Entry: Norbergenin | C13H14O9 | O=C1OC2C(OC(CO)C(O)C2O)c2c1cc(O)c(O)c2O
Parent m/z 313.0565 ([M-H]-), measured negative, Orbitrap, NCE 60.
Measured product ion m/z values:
```text
93.0348 [6]
107.0505 [4]
109.0298 [5]
121.0299 [10]
123.0455 [13]
135.0455 [5]
137.0248 [18]
145.0299 [7]
149.0248 [16]
151.0404 [18]
161.0248 [4]
163.0404 [4]
164.0119 [6]
165.0197 [32]
189.0197 [4]
192.0069 [6]
193.0146 [100]
206.0225 [5]
207.0303 [15]
235.0252 [4]
```
